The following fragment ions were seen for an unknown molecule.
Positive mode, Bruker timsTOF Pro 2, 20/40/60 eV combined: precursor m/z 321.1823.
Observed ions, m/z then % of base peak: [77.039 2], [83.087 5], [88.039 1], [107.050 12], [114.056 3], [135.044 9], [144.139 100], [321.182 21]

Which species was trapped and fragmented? [M+H]+. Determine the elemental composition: C17H24N2O4. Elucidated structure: C1(CC(C)C)COCCN1C(=O)NCc1ccc(C(=O)O)cc1. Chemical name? 4-({[3-(2-methylpropyl)morpholine-4-carbonyl]amino}methyl)benzoic acid.
